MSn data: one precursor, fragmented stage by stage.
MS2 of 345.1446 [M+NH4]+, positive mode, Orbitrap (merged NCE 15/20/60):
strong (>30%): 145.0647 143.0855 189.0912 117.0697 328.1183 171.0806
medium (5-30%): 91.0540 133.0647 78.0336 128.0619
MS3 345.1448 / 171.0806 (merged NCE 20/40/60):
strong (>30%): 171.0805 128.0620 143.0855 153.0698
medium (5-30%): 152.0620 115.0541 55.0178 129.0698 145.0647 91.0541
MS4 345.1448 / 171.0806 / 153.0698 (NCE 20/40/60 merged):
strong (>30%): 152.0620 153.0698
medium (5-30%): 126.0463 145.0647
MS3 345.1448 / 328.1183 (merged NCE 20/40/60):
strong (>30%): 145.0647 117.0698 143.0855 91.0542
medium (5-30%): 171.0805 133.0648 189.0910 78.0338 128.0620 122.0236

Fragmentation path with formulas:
C18H21N2O5+, minus C6H10N2O4 gives C12H11O+, minus H2O gives C12H9+
C18H21N2O5+, minus H3N gives C18H18NO5+
FORMULA	C18H17NO5
SMILES	O=C1OC(COc2ccccc2[N+](=O)[O-])CC1Cc1ccccc1
NAME	3BDO
